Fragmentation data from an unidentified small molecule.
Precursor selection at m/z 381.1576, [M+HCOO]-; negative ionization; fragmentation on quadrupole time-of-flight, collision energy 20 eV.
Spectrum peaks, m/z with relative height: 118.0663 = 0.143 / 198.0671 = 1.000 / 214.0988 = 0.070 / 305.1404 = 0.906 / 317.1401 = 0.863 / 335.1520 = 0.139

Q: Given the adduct [M+HCOO]-, what is the neutral mass? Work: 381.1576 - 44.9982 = 336.1594 Da.
Of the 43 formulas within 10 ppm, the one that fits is C19H20N4O2 (+2.3 ppm, RDBE 12).
Assign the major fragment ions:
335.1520 C19H19N4O2-, loss of formic acid from the adduct (CH2O2)
317.1401 C19H17N4O-, loss of CH4O3
305.1404 C18H17N4O-, loss of C2H4O3
214.0988 C12H12N3O-, loss of C8H9NO3
198.0671 C11H8N3O-, loss of C9H13NO3
118.0663 C8H8N-, loss of C12H13N3O4
Substructure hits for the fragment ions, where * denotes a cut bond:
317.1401 *CC(NC(=O)NCc1ccccc1-n1cccn1)c1ccccc1
305.1404 *C(NC(=O)NCc1ccccc1-n1cccn1)c1ccccc1
198.0671 *C(=O)NCc1ccccc1-n1cccn1
118.0663 *CC(N*)c1ccccc1
These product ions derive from O=C(NCc1ccccc1-n1cccn1)NC(CO)c1ccccc1, molecular formula C19H20N4O2.
